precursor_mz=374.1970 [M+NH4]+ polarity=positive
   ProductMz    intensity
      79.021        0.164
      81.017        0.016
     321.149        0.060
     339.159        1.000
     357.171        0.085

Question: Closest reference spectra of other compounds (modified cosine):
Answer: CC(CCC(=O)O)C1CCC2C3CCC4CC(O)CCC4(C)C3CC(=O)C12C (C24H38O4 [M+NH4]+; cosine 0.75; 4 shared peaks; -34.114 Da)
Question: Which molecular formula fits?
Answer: C21H24O5
Question: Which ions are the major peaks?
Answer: 357.171 C21H25O5+, 339.159 C21H23O4+, 321.149 C21H21O3+
Question: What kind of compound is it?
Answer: Stilbenes
Question: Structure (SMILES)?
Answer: c1ccc(CCc2cc(OC)c3c(c2C(=O)O)OC(C(C)(C)O)C3)cc1
Question: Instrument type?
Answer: Orbitrap ID-X
Question: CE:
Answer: 15% (normalized)
